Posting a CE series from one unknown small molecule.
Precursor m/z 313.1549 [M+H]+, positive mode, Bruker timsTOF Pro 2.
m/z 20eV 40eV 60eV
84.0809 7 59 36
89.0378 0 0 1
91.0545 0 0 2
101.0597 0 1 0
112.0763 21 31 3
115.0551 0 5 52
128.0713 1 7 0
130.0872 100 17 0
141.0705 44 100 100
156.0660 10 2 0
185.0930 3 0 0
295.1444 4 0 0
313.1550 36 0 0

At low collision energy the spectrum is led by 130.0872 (C6H12NO2+); at high energy, 141.0705 (C11H9+) takes over.
- Formula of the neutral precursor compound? C18H20N2O3
- Structure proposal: O=C(O)C1CCCN(C(=O)NCc2ccc3ccccc3c2)C1
